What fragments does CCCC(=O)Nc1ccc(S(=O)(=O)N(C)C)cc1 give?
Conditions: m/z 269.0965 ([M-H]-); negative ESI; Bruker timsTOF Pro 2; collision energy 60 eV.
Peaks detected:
S above 30% of base peak at m/z 91.0432	118.0300.
M 5-30% at m/z 134.0245	161.0849.
W below 5% at m/z 90.0343	106.0295.
